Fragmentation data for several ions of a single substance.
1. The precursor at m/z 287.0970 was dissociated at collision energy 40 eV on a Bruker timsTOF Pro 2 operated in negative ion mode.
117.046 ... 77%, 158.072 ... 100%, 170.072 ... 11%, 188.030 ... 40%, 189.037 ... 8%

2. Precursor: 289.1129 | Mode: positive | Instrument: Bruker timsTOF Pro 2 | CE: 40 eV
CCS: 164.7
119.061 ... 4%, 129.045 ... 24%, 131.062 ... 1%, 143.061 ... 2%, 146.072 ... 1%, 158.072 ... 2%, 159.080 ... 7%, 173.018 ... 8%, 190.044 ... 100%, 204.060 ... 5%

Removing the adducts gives 288.1043 from 287.0970 as [M-H]-, 288.1056 from 289.1129 as [M+H]+.
1. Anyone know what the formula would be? C14H16N4OS
2. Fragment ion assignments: from the [M+H]+ precursor, 204.060 C10H10N3S+, 190.044 C9H8N3S+, 173.018 C9H5N2S+, 129.045 C8H5N2+
3. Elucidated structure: C=CCNC(=O)CSCc1nc(N)c2ccccc2n1
4. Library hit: 2-{[(4-aminoquinazolin-2-yl)methyl]sulfanyl}-N-(prop-2-en-1-yl)acetamide
